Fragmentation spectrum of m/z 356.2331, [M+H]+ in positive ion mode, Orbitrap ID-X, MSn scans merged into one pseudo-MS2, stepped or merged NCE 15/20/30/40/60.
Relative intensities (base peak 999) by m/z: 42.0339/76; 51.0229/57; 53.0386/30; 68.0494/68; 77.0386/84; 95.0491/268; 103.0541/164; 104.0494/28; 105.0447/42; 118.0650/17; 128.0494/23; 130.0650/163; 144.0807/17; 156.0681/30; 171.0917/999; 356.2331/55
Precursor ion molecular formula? C21H30N3O2+
Fragment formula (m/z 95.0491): C6H7O+
Which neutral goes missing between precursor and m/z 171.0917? C10H19NO2
Elemental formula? C21H29N3O2
Ring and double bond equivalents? 9
Detected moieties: alcohol, secondary amine, benzene ring, pyrazole
Enter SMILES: Cc1nn(-c2ccccc2)cc1CNCC1CCC2(CCOCC2)C1O
